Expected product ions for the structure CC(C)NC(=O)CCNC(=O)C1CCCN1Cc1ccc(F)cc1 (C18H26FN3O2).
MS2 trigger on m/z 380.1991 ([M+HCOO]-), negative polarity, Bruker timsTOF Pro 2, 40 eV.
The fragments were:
"m/e","Int.","assignment"
"334.1936","46","C18H25FN3O2-"
"224.1411","43",""
"221.1104","91","C12H14FN2O-"
"129.1029","54","C6H13N2O-"
"112.0767","100","C6H10NO-"
"111.0555","33","C5H7N2O-"
"109.0452","23","C7H6F-"
"100.0760","60","C5H10NO-"
